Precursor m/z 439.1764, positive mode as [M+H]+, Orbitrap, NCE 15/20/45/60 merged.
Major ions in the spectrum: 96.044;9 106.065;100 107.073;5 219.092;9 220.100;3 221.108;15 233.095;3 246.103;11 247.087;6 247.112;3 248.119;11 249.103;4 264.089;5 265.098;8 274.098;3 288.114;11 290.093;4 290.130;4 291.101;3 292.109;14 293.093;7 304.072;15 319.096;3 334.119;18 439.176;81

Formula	C26H22N4O3
Groups	carboxylic acid, benzene ring, pyridine
Smiles	Cc1noc(C)c1-c1cnc2c(-c3ccc(C(=O)O)cc3)cn(C(C)c3ccccn3)c2c1
